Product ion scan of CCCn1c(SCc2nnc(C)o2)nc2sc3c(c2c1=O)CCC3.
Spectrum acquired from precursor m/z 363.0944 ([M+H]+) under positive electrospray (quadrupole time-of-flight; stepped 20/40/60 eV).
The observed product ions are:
136.022 ... 65
137.030 ... 80
164.017 ... 73
165.025 ... 515
176.017 ... 68
178.033 ... 107
191.028 ... 332
203.028 ... 285
224.008 ... 168
233.075 ... 218
266.054 ... 92
363.095 ... 999
